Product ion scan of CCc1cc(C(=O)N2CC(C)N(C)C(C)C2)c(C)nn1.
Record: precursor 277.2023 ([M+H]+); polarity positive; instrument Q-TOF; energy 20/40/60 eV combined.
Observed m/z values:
77.039 <25>; 91.055 <23>; 123.092 <9> C7H11N2+; 127.123 <4> C7H15N2+; 149.072 <8> C8H9N2O+; 151.087 <9> C8H11N2O+; 206.130 <7> C11H16N3O+; 220.145 <49> C12H18N3O+; 246.161 <41> C14H20N3O+; 277.203 <100> C15H25N4O+
CCS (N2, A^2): 174.7
